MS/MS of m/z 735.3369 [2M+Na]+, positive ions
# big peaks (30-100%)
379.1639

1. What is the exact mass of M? 356.1736
2. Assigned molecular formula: C20H24N2O4
3. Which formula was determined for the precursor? C40H48N4NaO8+
4. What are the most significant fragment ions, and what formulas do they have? 379.1639 C20H24N2NaO4+
5. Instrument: Bruker timsTOF Pro 2
6. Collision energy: 20 eV
7. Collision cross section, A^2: 255.8
